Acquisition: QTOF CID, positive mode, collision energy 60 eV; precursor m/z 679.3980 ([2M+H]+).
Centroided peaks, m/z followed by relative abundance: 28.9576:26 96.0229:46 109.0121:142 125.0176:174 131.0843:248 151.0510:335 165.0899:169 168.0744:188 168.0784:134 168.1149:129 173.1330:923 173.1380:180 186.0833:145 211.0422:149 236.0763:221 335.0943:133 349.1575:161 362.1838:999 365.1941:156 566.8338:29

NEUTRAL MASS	339.1947
FORMULA	C20H25N3O2
SMILES	CC(C)c1ccc2c(c1)C(NC(=O)c1c(C)c(C)n[nH]c1=O)CCC2
